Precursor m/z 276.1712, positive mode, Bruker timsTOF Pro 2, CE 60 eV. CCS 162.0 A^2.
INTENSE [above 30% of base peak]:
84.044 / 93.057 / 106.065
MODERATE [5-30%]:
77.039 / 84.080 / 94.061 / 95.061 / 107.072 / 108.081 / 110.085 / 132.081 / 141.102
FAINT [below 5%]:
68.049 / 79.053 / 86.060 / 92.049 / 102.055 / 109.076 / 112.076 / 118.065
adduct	[M+H]+
formula	C15H21N3O2
smiles	CC1C(=O)N(CC(C)N(C)c2ccccc2)C(=O)N1C
name	(5S)-1,5-dimethyl-3-{2-[methyl(phenyl)amino]propyl}imidazolidine-2,4-dione
